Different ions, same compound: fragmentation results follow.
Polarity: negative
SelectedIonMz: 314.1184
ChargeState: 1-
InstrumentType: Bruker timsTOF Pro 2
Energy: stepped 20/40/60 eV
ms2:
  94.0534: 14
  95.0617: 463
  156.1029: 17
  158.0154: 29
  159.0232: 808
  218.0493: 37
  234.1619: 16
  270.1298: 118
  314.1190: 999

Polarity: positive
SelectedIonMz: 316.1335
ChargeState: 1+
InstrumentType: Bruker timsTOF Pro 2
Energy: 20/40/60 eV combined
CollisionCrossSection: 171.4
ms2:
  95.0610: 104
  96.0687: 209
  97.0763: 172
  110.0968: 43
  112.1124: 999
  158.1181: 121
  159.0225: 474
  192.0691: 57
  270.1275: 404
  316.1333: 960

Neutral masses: 315.1257 from 314.1184 as [M-H]-; 315.1262 from 316.1335 as [M+H]+.
- Based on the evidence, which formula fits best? C13H21N3O4S
- Fragment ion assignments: from the [M+H]+ precursor, 270.1275 C12H20N3O2S+, 159.0225 C5H7N2O2S+, 112.1124 C7H14N+, 97.0763 C5H9N2+, 96.0687 C5H8N2+
- Suggested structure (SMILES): Cc1n[nH]c(C)c1S(=O)(=O)N1CCCCCCC1C(=O)O
